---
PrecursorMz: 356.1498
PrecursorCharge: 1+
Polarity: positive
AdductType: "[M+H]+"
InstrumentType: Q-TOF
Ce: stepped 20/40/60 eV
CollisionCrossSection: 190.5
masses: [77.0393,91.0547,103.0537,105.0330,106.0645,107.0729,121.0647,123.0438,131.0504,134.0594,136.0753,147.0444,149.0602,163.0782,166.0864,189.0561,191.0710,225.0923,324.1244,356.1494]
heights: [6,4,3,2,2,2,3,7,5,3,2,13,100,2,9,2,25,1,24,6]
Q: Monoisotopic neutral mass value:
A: 355.1420
Q: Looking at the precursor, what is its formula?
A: C20H22NO5+
Q: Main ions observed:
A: 324.1244 C19H18NO4+; 191.0710 C11H11O3+; 166.0864 C9H12NO2+; 149.0602 C9H9O2+; 147.0444 C9H7O2+; 131.0504 C9H7O+; 123.0438 C7H7O2+; 77.0393 C6H5+
Q: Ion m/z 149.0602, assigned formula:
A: C9H9O2+
Q: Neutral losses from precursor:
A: CH4O (methanol) to 324.1244
Q: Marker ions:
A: 91.0547 = benzyl/tropylium; 77.0393 = phenyl
Q: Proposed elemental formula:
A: C20H21NO5
Q: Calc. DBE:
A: 11
Q: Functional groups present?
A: ester; amide; methoxy; benzene ring
Q: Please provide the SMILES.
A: COC(=O)c1ccc(C)c(NC(=O)CCc2ccc3c(c2)OCCO3)c1
